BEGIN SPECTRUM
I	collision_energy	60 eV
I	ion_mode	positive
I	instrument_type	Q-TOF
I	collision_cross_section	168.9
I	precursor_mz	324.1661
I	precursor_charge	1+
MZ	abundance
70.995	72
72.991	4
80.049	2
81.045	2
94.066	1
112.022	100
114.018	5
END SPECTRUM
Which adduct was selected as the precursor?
[M+H]+
So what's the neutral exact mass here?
323.1580
Formula, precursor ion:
C15H23FN5S+
Which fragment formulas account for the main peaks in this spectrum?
112.022 C5H6NS+
Note: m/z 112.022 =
C5H6NS+
Going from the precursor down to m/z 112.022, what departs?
C10H17FN4
Composition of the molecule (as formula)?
C15H22FN5S
Ring/double-bond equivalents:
7
Which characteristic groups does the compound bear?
tertiary amine, pyrrolidine, pyrazole, thiazole
Output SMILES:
Cc1nc(CN2CC(F)CC2CN(C)Cc2cc[nH]n2)cs1
